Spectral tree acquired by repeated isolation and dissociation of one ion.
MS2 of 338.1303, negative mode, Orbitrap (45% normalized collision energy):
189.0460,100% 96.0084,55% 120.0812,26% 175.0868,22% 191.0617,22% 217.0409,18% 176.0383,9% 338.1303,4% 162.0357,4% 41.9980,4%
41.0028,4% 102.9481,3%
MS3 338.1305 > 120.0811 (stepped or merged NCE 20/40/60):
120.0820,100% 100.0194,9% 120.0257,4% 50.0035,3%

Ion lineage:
C19H17FN3O2- -(C11H7FN2O2)-> C8H10N-
1. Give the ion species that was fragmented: [M-H]-
2. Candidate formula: C19H18FN3O2
3. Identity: N-(2,5-DIMETHYLPHENYL)-2-[3-(4-FLUOROPHENYL)-5-OXO-2,5-DIHYDRO-1H-PYRAZOL-1-YL]ACETAMIDE
4. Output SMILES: Fc1ccc(-c2cc(=O)n(CC(=O)Nc3cc(C)ccc3C)[nH]2)cc1
